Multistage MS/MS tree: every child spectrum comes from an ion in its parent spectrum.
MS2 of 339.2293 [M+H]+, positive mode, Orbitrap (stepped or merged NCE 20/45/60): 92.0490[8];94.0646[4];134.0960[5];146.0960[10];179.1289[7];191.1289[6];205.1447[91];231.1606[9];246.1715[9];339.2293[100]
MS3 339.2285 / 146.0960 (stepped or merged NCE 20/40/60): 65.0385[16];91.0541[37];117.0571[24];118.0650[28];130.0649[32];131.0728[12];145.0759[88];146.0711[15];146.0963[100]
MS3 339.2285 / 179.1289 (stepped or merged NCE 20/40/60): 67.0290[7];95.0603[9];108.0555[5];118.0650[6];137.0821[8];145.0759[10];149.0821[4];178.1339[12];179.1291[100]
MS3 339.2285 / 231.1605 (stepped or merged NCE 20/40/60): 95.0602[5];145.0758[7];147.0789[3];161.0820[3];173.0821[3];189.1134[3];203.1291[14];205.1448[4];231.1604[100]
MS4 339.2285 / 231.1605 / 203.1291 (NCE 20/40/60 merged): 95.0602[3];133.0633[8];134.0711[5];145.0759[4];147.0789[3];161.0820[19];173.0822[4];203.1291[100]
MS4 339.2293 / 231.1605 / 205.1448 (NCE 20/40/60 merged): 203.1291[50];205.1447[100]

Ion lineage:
C19H27N6+, minus C9H15N5 gives C10H12N+
C19H27N6+, minus C10H12N2 gives C9H15N4+
C19H27N6+, minus C6H8N2 gives C13H19N4+, minus C2H4 gives C11H15N4+
C19H27N6+, minus C6H8N2 gives C13H19N4+, minus C2H2 gives C11H17N4+
formula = C19H26N6
smiles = Cc1cc(N2CCCC2)nc(N2CCN(Cc3cccnc3)CC2)n1
